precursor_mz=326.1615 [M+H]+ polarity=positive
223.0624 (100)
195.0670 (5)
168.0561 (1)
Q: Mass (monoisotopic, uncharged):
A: 325.1539
Q: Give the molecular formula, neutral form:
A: C17H19N5O2
Q: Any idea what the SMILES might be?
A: c12nccc(-c3cccnc3)n1ncc2C(=O)NCC(C)(O)CC
Q: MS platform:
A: Bruker timsTOF Pro 2
Q: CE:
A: 40 eV
Q: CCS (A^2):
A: 180.0
